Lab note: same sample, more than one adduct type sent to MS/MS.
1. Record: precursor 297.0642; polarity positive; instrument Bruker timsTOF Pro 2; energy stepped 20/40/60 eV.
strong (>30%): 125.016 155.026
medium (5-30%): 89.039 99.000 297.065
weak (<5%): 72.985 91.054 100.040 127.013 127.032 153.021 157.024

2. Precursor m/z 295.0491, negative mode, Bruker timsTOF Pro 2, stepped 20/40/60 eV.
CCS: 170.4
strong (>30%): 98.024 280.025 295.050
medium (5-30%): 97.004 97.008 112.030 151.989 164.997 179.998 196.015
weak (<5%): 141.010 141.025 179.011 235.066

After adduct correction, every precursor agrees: 296.0569 from 297.0642 as [M+H]+, 296.0564 from 295.0491 as [M-H]-.
Suggest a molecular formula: C13H13ClN2O4
Major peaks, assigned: from the [M+H]+ precursor, 155.026 C8H8ClO+; 125.016 C7H6Cl+; 100.040 C4H6NO2+; 99.000 C5H4Cl+; 89.039 C7H5+
Resolved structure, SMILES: c1(C(=O)NCc2ccc(Cl)cc2OC)cc(=O)n(C)o1
